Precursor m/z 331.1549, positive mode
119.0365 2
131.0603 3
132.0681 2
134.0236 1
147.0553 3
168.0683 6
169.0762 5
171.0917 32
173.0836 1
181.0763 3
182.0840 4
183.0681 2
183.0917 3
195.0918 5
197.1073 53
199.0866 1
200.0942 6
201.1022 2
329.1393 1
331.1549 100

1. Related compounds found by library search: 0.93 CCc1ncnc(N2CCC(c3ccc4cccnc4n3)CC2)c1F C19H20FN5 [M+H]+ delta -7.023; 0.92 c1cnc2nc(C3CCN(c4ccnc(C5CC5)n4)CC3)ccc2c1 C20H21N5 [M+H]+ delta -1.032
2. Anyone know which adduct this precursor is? [M+H]+
3. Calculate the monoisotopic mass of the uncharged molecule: 330.1481
4. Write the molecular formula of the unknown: C20H18N4O
5. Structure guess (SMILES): c1cnc2nc(C3CCN(c4nccc5occc45)CC3)ccc2c1
6. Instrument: Orbitrap ID-X
7. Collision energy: merged NCE 20/45/60
